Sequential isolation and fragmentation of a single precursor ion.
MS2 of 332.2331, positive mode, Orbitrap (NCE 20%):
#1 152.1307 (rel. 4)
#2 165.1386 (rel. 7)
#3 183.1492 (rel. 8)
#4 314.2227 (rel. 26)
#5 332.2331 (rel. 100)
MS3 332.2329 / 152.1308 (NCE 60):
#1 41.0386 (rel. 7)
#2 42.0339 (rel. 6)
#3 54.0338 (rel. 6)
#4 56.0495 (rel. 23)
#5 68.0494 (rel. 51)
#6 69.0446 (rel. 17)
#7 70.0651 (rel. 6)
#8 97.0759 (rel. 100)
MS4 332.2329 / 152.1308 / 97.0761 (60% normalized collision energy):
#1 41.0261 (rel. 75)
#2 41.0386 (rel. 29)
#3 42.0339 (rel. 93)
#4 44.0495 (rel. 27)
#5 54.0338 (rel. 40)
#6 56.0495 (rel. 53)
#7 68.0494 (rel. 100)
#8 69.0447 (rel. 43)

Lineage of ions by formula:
C19H30N3O2+, minus C10H14NO2 gives C9H16N2+, minus C4H7 gives C5H9N2+
adduct: [M+H]+
formula: C19H29N3O2
smiles: Cc1ccc(CNC(=O)CN2CCN(CC(O)C3CC3)CC2)cc1
